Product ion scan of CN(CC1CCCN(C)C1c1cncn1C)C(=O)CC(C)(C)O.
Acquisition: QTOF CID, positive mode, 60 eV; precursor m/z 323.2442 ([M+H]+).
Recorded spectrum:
[mz 135.0928 intensity 7 "C8H11N2+"; mz 121.0767 intensity 4 "C7H9N2+"; mz 110.0974 intensity 100 "C7H12N+"; mz 108.0817 intensity 6 "C7H10N+"; mz 94.0659 intensity 14 "C6H8N+"; mz 83.0610 intensity 9 "C4H7N2+"]
Ion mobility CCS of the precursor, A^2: 174.2
